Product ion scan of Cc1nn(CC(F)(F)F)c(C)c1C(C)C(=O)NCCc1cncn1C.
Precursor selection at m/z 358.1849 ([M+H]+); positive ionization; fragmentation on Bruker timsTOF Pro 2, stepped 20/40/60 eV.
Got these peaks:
68.0492	3	C4H6N+
82.0647	2	C5H8N+
95.0604	3	C5H7N2+
96.0682	5
97.0758	2	C5H9N2+
109.0763	64	C6H9N2+
126.1029	8	C6H12N3+
135.0919	2	C8H11N2+
185.0887	2	C9H11F2N2+
205.0953	41	C9H12F3N2+
358.1856	100	C16H23F3N5O+
